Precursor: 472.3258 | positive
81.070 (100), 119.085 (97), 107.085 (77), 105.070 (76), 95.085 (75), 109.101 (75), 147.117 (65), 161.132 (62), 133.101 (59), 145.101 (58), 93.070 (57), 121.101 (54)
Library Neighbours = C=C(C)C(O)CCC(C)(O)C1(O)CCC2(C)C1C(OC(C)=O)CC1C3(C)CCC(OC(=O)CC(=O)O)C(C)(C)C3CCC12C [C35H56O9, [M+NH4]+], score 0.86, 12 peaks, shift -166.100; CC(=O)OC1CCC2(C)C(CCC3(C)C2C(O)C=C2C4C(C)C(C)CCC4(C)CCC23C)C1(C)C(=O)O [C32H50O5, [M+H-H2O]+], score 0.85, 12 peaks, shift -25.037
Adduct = [M+NH4]+
Formula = C25H42O7
Smiles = C=C1C(OC2OCC(O)C(O)C2O)CC2C(C)(C)C(O)CCC2(C)C1CCC(C)=CCO
Instrument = Orbitrap ID-X
Collision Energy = NCE 60
